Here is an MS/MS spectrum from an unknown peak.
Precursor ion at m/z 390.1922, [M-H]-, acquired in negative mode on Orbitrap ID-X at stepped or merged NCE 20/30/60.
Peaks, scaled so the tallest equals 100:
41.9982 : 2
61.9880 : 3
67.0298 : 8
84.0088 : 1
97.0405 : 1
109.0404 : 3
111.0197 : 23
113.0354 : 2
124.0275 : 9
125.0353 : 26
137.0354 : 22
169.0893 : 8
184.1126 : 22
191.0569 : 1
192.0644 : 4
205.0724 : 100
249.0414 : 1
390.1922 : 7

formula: C22H25N5O2
smiles: C=CC(C)(C)C12CC3C(=O)NC(Cc4cnc[nH]4)C(=O)N3C1Nc1ccccc12
name: 3,12-Dihydroroquefortine
main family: Trichocomaceae
